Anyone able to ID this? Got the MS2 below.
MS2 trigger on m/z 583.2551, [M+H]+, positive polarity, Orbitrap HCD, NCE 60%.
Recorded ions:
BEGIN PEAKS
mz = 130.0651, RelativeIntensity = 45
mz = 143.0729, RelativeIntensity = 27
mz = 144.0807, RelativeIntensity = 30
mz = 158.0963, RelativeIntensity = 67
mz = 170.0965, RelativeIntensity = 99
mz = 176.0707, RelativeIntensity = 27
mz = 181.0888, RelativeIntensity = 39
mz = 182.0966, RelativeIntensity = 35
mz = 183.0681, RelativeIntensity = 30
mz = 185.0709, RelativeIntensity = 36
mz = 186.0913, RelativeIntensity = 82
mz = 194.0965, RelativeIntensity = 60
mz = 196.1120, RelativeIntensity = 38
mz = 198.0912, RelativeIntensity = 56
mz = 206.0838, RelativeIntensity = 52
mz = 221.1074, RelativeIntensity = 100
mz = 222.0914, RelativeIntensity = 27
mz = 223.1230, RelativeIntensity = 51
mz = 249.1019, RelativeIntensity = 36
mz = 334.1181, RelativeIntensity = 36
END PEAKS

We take [M+H]+, so the intact neutral weighs 583.2551 - 1.0073 = 582.2478 Da.
The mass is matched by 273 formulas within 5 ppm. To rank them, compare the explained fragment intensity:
C33H34N4O6 0.0 ppm, 100%
C24H36FN8O6P -0.2 ppm, 100%
C23H32F2N10O6 +0.7 ppm, 100%
Tie-break: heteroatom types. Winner C33H34N4O6 (0.0 ppm, RDBE 19); runner-up C23H32F2N10O6 needs more element kinds.
Fragment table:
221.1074 C15H13N2+, loss of C18H22N2O6
194.0965 C14H12N+, loss of C19H23N3O6
186.0913 C12H12NO+, loss of C21H23N3O5
170.0965 C12H12N+, loss of C21H23N3O6
158.0963 C11H12N+, loss of C22H23N3O6
For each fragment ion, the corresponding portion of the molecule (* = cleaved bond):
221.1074 *C1=Cc2c([nH]c3ccccc23)C(C)(C)C=CN1*
158.0963 *c1c(C(*)(C)C)[nH]c2ccccc12
The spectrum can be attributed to Okaramine D, C33H34N4O6, COC1C2(O)C(=O)N3C=CC(C)(C)c4[nH]c5ccccc5c4C=C3C(=O)N2C23C(CO)C(C)(C)N2c2ccccc2C13O.
State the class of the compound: Pyrroloindoles
